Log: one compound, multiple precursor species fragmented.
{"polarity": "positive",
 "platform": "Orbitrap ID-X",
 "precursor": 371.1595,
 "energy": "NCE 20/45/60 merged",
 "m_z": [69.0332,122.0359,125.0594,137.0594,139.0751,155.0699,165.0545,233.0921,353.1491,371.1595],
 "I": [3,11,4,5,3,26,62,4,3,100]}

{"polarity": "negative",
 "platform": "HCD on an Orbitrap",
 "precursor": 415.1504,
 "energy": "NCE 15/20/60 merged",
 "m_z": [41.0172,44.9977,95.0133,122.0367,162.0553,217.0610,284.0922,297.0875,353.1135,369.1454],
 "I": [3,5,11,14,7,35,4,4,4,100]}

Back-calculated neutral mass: 370.1522 from 371.1595 as [M+H]+; 370.1522 from 415.1504 as [M+HCOO]-.
- What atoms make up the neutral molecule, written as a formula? C20H22N2O5
- What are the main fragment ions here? from the [M+HCOO]- precursor, 369.1454 C20H21N2O5-; 297.0875 C16H13N2O4-; 217.0610 C11H9N2O3-; 162.0553 C9H8NO2-; 122.0367 C7H6O2-
- Assigned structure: COc1cc(OC)cc(C(=O)Nc2ccc(N3CCCC3=O)c(OC)c2)c1
